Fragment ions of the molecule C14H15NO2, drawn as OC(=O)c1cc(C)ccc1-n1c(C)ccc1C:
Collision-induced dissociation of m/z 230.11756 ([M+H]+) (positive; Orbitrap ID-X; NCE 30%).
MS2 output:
strong (>30%): 212.10718
medium (5-30%): 184.11226 197.08366
weak (<5%): 169.08859 194.09647 230.11777
